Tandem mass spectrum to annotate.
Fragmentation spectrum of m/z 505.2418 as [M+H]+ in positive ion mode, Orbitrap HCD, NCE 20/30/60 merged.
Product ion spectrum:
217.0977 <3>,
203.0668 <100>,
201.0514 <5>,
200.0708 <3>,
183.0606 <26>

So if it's [M+H]+, the molecule itself is 505.2418 - 1.0073 = 504.2345 Da.
Accurate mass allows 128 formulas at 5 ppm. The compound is C29H30F2N4O2 (+1.7 ppm, 16 rings plus double bonds).
Fragment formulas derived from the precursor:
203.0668 C13H9F2+, loss of C16H22N4O2
201.0514 C13H7F2+, loss of C16H24N4O2
200.0708 C12H10NO2+, loss of C17H21F2N3
183.0606 C13H8F+, loss of C16H23FN4O2
Fragment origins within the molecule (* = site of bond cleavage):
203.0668 *C(c1ccc(F)cc1)c1ccc(F)cc1
201.0514 *C(c1ccc(F)cc1)c1ccc(F)cc1
200.0708 *C(=O)CC(*)C(=O)N1Cc2ccccc2C1
Answer: 1G244; C29H30F2N4O2; NC(CC(=O)N1CCN(C(c2ccc(F)cc2)c2ccc(F)cc2)CC1)C(=O)N1Cc2ccccc2C1
